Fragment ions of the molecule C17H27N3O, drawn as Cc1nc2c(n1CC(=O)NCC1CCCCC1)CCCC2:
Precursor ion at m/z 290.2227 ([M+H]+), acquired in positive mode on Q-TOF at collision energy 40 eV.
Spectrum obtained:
strong (>30%): 137.108 [C8H13N2+] 290.223 [C17H28N3O+]
medium (5-30%): 108.081 [C7H10N+] 110.096 [C7H12N+] 149.108 [C9H13N2+] 150.115 [C9H14N2+] 177.103 [C10H13N2O+]
Collision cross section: 178.1
